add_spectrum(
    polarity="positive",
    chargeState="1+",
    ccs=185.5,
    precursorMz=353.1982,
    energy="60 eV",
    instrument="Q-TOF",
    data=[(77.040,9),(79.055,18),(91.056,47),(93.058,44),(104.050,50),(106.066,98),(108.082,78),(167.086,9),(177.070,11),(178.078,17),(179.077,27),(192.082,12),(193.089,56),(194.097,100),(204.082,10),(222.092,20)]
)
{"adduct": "[M+H]+", "formula": "C20H24N4O2", "groups": "amide, primary amine, tertiary amine, benzene ring, pyrrolidine", "smiles": "NC(=O)C1CCCN1Cc1cccc(NC(=O)C(N)c2ccccc2)c1"}
